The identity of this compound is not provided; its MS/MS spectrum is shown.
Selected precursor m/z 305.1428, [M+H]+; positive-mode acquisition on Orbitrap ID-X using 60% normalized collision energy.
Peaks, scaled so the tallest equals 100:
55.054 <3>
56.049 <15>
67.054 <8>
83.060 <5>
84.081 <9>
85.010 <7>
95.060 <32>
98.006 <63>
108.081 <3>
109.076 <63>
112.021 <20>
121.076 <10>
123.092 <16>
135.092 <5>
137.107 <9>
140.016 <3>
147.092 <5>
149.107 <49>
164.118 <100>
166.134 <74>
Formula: C15H20N4OS
Smiles: Cc1cc(C2CCN(C(=O)CCc3cncs3)CC2)n[nH]1
